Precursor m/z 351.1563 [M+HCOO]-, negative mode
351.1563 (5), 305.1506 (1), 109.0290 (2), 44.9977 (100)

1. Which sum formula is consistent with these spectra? C16H22N2O4
2. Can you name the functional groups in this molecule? alcohol, urea, benzene ring
3. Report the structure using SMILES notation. c1ccc2c(c1)OCC(CNC(=O)NC1CCC(O)CC1)O2
4. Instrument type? Orbitrap ID-X
5. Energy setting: NCE 15/20/60 merged
